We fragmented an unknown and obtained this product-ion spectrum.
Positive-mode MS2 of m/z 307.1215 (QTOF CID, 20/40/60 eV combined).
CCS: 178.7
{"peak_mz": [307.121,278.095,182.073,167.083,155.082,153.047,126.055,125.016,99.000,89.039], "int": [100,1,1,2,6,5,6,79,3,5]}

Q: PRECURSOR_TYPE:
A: [M+H]+
Q: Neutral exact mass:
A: 306.1135
Q: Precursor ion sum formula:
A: C16H20ClN2O2+
Q: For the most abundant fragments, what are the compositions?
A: 155.082 C7H11N2O2+, 153.047 C9H10Cl+, 126.055 C6H8NO2+, 125.016 C7H6Cl+, 89.039 C7H5+
Q: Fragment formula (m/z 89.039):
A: C7H5+
Q: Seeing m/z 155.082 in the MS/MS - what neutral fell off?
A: C9H9Cl
Q: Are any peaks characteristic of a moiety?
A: 125.016 = chlorobenzyl
Q: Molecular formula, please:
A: C16H19ClN2O2
Q: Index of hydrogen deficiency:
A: 8
Q: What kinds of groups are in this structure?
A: alcohol, tertiary amine, benzene ring, aryl chloride
Q: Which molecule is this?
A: (3-{1-[2-(3-chlorophenyl)propyl]azetidin-3-yl}-1,2-oxazol-5-yl)methanol
Q: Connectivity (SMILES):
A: CC(CN1CC(c2cc(CO)on2)C1)c1cccc(Cl)c1
